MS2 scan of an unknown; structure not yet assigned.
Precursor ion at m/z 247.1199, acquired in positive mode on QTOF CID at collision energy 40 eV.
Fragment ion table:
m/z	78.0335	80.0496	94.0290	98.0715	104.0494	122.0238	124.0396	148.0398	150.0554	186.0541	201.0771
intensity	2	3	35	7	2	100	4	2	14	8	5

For [M+H]+ the neutral molecule weighs 247.1199 - 1.0073 = 246.1126.
Elemental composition C12H14N4O2 (+3.9 ppm, RDBE 8), picked from 12 formulas within 10 ppm.
Main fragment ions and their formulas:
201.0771 C10H9N4O+, loss of ethanol (C2H6O)
150.0554 C8H8NO2+, loss of C4H7N3
124.0396 C6H6NO2+, loss of C6H9N3
122.0238 C6H4NO2+, loss of C6H11N3
98.0715 C4H8N3+, loss of C8H7NO2
94.0290 C5H4NO+, loss of C7H11N3O
Cleaved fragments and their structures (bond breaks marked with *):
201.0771 *c1ncccc1C(=O)Nc1ccn(C)n1
150.0554 *C(=O)c1cccnc1OCC
124.0396 *Oc1ncccc1C(*)=O
122.0238 *Oc1ncccc1C(*)=O
Final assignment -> 2-ethoxy-N-(1-methyl-1H-pyrazol-3-yl)pyridine-3-carboxamide, C12H14N4O2, CCOc1ncccc1C(=O)Nc1ccn(C)n1
